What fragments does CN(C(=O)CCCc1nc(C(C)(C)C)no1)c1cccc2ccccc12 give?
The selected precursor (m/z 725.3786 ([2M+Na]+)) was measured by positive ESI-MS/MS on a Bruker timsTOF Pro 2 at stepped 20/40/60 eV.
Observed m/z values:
| m/z | rel. int. |
|---|---|
| 318.121 | 11 |
| 374.184 | 100 |
